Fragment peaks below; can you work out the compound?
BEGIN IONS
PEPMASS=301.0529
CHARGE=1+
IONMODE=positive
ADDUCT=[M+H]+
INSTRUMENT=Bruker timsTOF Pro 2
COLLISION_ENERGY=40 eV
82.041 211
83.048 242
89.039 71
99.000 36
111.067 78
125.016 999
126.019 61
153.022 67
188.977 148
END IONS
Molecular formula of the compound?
C11H13ClN4O2S
Q: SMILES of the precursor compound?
Cc1cccc(S(=O)(=O)N(C)Cc2nnc[nH]2)c1Cl
